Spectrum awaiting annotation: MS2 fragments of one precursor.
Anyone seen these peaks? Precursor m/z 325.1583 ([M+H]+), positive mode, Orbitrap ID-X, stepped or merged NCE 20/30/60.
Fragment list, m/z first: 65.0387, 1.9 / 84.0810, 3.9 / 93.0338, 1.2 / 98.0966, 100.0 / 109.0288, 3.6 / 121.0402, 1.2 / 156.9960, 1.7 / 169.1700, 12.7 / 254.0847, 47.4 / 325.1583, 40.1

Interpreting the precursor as [M+H]+ gives M = 325.1583 - 1.0073, i.e. 324.1510 Da.
21 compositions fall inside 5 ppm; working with C16H24N2O3S (+0.8 ppm; RDBE 6).
The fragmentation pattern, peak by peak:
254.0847 C12H16NO3S+, loss of pyrrolidine (C4H9N)
169.1700 C10H21N2+, loss of C6H4O3S
98.0966 C6H12N+, loss of C10H13NO3S
84.0810 C5H10N+, loss of C11H15NO3S; tetrahydropyridinium (piperidine type)
Fragment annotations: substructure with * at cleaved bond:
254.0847 *CC1CCN(S(=O)(=O)c2ccccc2O)CC1
169.1700 *N1CCC(CN2CCCC2)CC1
84.0810 *CN1CCCC1
Formula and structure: C16H24N2O3S; O=S(=O)(c1ccccc1O)N1CCC(CN2CCCC2)CC1
